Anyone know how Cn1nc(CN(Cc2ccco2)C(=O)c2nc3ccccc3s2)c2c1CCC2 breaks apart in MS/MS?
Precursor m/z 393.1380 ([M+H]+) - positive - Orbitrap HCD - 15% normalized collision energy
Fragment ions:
tall (above 30% of base peak): 135.091, 81.033, 393.137. medium (5-30%): 215.118, 203.118, 311.096.
